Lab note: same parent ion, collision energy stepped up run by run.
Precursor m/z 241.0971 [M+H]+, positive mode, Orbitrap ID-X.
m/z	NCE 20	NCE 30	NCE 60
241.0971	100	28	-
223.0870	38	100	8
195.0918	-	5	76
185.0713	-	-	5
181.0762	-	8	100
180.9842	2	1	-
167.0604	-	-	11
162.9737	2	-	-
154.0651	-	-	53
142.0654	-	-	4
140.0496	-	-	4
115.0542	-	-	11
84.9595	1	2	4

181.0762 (C12H9N2+) becomes the base peak at high energy, while 241.0971 (C14H13N2O2+) holds that role at low energy.
FRAGMENTS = 223.0870 C14H11N2O+; 195.0918 C13H11N2+; 181.0762 C12H9N2+; 167.0604 C11H7N2+
FORMULA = C14H12N2O2
NP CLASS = Alkaloids > Tryptophan alkaloids > Carboline alkaloids
SMILES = O=C(O)CCc1nccc2c1[nH]c1ccccc12
NAME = 3-(9H-pyrido(3,4-b)indol-1-yl)propanoic acid
REPORTED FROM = Picrasma quassioides, Eurycoma longifolia, Aerva lanata and others
